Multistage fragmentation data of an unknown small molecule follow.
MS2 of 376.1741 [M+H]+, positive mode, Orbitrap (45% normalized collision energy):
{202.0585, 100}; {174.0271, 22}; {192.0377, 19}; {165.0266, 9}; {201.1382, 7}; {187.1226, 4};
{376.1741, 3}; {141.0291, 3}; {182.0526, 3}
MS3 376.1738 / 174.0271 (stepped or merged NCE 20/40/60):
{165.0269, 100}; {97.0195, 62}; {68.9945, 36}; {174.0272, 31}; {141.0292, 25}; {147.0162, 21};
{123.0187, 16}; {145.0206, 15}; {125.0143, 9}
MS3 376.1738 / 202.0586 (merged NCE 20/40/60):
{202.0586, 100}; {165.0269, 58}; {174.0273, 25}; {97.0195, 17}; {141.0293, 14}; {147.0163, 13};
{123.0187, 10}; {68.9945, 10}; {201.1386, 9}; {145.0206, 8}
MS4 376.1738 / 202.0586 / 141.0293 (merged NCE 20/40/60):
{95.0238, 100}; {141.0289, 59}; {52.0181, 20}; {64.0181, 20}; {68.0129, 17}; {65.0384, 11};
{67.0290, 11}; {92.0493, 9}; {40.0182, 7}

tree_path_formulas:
C19H21F3N5+, minus C13H18N2 gives C6H3F3N3+
C19H21F3N5+, minus C11H14N2 gives C8H7F3N3+
Question: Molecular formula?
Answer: C19H20F3N5
Question: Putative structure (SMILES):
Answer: CC(C)(C)c1nc2ccccc2n1C1CN(c2nccc(C(F)(F)F)n2)C1
